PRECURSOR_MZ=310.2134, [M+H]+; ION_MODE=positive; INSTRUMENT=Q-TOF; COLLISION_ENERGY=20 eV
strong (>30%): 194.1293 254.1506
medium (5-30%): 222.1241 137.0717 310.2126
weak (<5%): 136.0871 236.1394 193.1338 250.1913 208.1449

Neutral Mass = 309.2052
Precursor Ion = C16H28N3O3+
Fragments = 254.1506 C12H20N3O3+, 222.1241 C11H16N3O2+, 194.1293 C10H16N3O+
Neutral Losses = C4H8 (butene) to 254.1506
Formula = C16H27N3O3
Rdbe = 5
Groups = ester, amide, methoxy, pyrazole
Smiles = C(=O)(NC(C)(C)C(=O)OC)c1cc(C(C)C)n(C(C)(C)C)n1
